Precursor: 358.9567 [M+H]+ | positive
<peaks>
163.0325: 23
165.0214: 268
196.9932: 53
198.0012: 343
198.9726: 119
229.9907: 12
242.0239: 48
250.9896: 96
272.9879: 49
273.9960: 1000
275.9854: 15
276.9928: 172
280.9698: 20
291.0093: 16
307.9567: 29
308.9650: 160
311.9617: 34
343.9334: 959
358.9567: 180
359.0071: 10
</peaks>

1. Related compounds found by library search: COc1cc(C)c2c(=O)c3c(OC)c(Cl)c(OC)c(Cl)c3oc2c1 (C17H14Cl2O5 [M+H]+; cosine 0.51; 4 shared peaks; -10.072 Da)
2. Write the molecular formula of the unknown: C14H9Cl3N2OS
3. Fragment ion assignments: 343.9334 C13H7Cl3N2OS+; 308.9650 C13H7Cl2N2OS+; 276.9928 C13H7Cl2N2O+; 273.9960 C13H7ClN2OS+; 272.9879 C13H6ClN2OS+; 242.0239 C13H7ClN2O+; 198.9726 C7H4ClN2OS+; 196.9932 C8H6ClN2S+
4. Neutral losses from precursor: CH3 (a methyl radical) to 343.9334
5. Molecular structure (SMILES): CSc1nc2cc(Oc3cccc(Cl)c3Cl)c(Cl)cc2[nH]1
6. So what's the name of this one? Triclabendazole
7. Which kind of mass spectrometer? Orbitrap ID-X
8. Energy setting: NCE 45%
